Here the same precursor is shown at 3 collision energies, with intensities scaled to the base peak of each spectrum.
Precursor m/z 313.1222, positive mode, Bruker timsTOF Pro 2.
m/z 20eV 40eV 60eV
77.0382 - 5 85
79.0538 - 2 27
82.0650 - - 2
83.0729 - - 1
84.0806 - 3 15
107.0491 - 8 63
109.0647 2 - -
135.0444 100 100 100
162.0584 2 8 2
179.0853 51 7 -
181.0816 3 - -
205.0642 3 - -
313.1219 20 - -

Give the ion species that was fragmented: [M+H]+. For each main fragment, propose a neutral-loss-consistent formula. 135.0444 C8H7O2+, 107.0491 C7H7O+, 84.0806 C5H10N+, 79.0538 C6H7+, 77.0382 C6H5+. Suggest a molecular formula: C14H20N2O4S. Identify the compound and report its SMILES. c1cc(C(=O)NCC2CCN(S(C)(=O)=O)C2)c(O)cc1C.
